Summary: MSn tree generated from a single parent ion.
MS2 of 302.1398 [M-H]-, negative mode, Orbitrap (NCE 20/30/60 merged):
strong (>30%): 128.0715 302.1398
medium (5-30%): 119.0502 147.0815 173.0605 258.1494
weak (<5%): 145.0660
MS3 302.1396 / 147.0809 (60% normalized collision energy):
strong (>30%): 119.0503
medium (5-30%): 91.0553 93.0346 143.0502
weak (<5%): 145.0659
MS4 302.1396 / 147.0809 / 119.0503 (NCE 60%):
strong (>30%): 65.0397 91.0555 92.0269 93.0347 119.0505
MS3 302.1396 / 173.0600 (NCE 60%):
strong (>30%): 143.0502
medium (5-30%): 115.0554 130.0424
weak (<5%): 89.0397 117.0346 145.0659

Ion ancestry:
C17H20NO4-, minus C7H9NO3 gives C10H11O-, minus C2H4 gives C8H7O-
C17H20NO4-, minus C6H11NO2 gives C11H9O2-
Anyone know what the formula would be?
C17H21NO4
Structural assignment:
O=C(O)C1CCCN(C(=O)C2CCCc3c(O)cccc32)C1
